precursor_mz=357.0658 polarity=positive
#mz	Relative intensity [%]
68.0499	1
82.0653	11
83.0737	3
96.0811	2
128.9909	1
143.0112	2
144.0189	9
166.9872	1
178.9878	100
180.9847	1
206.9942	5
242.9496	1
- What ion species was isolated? [M+H]+
- Possible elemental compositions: C14H6F2N8O2 (+1.0 ppm), C15H14ClFN2O5 (+2.8 ppm), C13H16ClF3N2O2S (+3.4 ppm), C13H22ClO5PS (-8.1 ppm); 145 CHNOPSFCl formulas within 10 ppm
- Composition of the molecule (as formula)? C13H16ClF3N2O2S
- Name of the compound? ({1-[2-chloro-5-(trifluoromethyl)benzenesulfonyl]pyrrolidin-3-yl}methyl)(methyl)amine
- What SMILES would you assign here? CNCC1CCN(S(=O)(=O)c2cc(C(F)(F)F)ccc2Cl)C1
- Instrument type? Bruker timsTOF Pro 2
- Energy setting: 60 eV
- Collision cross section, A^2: 175.2
